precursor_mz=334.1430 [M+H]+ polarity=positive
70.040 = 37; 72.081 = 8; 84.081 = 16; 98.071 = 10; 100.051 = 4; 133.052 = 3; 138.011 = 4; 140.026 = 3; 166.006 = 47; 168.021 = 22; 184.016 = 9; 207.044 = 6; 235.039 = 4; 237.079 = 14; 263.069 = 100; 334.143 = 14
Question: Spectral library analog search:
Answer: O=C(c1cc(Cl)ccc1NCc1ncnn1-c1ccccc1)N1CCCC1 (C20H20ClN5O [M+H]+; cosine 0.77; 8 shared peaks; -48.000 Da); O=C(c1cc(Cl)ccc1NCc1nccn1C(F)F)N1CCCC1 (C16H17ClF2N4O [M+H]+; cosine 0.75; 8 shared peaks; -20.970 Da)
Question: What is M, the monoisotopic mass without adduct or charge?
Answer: 333.1356
Question: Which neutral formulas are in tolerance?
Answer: C16H20ClN5O (+0.3 ppm), C21H19NO3 (-2.3 ppm), C8H18F3N7O4 (-4.5 ppm); 28 CHNOPSFCl formulas within 5 ppm
Question: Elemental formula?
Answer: C16H20ClN5O
Question: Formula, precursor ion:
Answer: C16H21ClN5O+
Question: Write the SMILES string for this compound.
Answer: CCn1ncnc1CNc1ccc(Cl)cc1C(=O)N1CCCC1
Question: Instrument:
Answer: Orbitrap ID-X
Question: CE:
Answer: stepped or merged NCE 20/30/60
